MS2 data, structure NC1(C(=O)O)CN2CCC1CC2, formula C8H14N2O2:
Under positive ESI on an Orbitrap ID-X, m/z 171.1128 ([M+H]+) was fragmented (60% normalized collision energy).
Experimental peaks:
strong (>30%): 42.0337 [C2H4N+] 68.0492 [C4H6N+] 81.0696 [C6H9+] 82.0649 [C5H8N+] 91.0540 [C7H7+] 94.0649 [C6H8N+] 95.0727 [C6H9N+] 110.0963 [C7H12N+]
